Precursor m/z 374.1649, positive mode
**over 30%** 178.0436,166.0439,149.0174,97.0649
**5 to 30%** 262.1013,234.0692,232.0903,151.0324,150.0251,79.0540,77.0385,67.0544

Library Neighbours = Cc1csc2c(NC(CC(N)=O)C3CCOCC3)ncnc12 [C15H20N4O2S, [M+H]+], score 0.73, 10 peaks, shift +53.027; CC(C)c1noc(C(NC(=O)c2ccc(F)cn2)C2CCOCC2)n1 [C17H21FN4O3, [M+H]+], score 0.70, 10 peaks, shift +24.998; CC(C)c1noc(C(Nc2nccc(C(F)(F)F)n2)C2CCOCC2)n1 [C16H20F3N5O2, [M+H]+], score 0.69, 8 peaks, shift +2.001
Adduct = [M+H]+
Candidate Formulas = C18H23N5O2S (+1.0 ppm), C15H24FN5O3S (-2.1 ppm), C16H28N3O3PS (-3.4 ppm); 75 CHNOPSFCl formulas within 10 ppm
Formula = C18H23N5O2S
Fragments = 178.0436 C8H8N3S+, 166.0439 C7H8N3S+, 150.0251 C7H6N2S+, 149.0174 C7H5N2S+, 97.0649 C6H9O+
Rdbe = 10
Groups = thiophene, pyrimidine
Smiles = Cc1cc2c(NC(c3nc(C(C)C)no3)C3CCOCC3)ncnc2s1
Instrument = Bruker timsTOF Pro 2
Collision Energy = 60 eV
Ccs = 195.1
